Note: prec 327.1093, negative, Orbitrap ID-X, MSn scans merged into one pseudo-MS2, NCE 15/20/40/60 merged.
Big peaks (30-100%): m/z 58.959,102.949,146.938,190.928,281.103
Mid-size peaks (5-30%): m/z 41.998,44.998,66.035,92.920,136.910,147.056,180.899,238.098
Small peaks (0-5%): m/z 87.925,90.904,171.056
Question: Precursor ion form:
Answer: [M+HCOO]-
Question: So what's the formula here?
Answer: C15H14N4O2
Question: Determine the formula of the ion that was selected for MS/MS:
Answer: C16H15N4O4-
Question: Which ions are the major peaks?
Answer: 281.103 C15H13N4O2-; 238.098 C14H12N3O-; 171.056 C10H7N2O-; 147.056 C8H7N2O-; 66.035 C4H4N-; 41.998 CNO-
Question: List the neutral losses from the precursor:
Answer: CH2O2 (formic acid from the adduct) to 281.103
Question: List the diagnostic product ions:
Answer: 41.998 = cyanate
Question: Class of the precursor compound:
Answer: Indolines
Question: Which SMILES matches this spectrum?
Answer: CC(=C1C(=O)Nc2ccc(NC(N)=O)cc21)c1ccc[nH]1
